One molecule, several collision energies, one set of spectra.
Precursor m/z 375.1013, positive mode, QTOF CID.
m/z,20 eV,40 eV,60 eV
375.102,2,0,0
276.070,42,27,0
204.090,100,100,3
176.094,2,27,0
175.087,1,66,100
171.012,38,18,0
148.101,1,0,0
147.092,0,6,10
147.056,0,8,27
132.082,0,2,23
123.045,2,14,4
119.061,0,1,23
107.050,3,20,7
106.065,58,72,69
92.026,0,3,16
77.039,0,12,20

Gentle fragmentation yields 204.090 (C11H12N2O2+) as the main ion, while stronger fragmentation makes 175.087 (C10H11N2O+) the main ion.
Give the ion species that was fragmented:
[M+H]+
Can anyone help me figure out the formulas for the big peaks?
276.070 C14H14NO3S+, 204.090 C11H12N2O2+, 176.094 C10H12N2O+, 175.087 C10H11N2O+, 171.012 C7H7O3S+, 147.056 C8H7N2O+, 132.082 C9H10N+, 119.061 C7H7N2+
What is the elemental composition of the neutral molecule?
C18H18N2O5S
Deduced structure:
COc1ccc(S(=O)(=O)Nc2ccc(CN3C(=O)CCC3=O)cc2)cc1
